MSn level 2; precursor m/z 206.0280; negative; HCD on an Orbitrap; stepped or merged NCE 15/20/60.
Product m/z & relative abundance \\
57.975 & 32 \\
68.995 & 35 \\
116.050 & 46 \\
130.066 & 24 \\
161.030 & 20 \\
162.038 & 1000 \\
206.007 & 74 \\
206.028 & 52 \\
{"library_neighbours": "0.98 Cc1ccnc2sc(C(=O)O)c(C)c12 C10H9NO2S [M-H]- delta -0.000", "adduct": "[M-H]-", "neutral_mass": "207.0354", "candidate_formulas": "C10H9NO2S (-0.6 ppm), C4H8F3NO5 (-0.9 ppm), C8H3F2N5 (-1.8 ppm); 5 CHNOPSFCl formulas within 5 ppm", "formula": "C10H9NO2S", "fragments": "162.038 C9H8NS-", "neutral_losses": "CO2 (carbon dioxide) to 162.038", "smiles": "Cc1ccc2c(C)c(C(=O)O)sc2n1"}
